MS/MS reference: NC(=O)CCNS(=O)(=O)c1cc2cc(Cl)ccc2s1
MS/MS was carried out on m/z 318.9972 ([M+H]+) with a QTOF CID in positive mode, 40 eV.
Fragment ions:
- 230.934 | 31 = C8H4ClO2S2+
- 195.997 | 3
- 182.968 | 18
- 166.972 | 100 = C8H4ClS+
- 154.973 | 7
- 123.001 | 7
- 109.007 | 6
CCS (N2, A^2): 171.4
